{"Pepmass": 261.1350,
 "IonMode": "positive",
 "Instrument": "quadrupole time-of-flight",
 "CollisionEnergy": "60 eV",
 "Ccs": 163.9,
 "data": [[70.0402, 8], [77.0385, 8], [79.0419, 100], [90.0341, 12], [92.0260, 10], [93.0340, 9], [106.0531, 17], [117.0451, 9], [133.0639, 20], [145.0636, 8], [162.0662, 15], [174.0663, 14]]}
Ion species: [M+H]+. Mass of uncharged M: 260.1273. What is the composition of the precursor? C13H17N4O2+. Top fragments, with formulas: 174.0663 C9H8N3O+, 162.0662 C8H8N3O+, 93.0340 C6H5O+, 79.0419 C5H5N+, 77.0385 C6H5+, 70.0402 C2H4N3+. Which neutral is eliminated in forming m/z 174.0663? C4H9NO. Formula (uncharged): C13H16N4O2. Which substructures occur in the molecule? amide, benzene ring. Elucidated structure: N(CCC)C(=O)COc1cccc(-n2cncn2)c1.
